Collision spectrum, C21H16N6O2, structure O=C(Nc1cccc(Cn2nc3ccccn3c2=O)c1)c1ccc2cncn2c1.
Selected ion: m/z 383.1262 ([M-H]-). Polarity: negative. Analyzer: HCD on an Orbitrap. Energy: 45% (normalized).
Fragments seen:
# below 5%
167.0945
# 5-30%
41.9984,134.0362,206.0937,248.0836,249.0916
# above 30% of base peak
117.0461
